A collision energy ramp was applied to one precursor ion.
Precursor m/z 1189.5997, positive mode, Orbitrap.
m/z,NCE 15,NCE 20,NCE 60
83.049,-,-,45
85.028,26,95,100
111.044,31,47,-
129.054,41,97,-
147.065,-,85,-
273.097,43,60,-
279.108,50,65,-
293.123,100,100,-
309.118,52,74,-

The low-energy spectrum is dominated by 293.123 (C12H21O8+), the high-energy spectrum by 85.028 (C4H5O2+).
Adduct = [M+H]+
Fragments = 309.118 C12H21O9+, 293.123 C12H21O8+, 273.097 C12H17O7+, 147.065 C6H11O4+, 129.054 C6H9O3+, 111.044 C6H7O2+, 85.028 C4H5O2+, 83.049 C5H7O+
Formula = C58H92O25
Np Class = Terpenoids / Triterpenoids
Smiles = C=C1CCC2(C(=O)OC3OC(COC4OC(CO)C(OC5OC(C)C(O)C(O)C5O)C(O)C4O)C(O)C(O)C3O)CCC3(C)C(=CCC4C5(C)CCC(OC6OCC(O)C(O)C6OC6OC(C)C(O)C(O)C6O)C(C)(C)C5CCC43C)C2C1
Name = ciwujianoside B
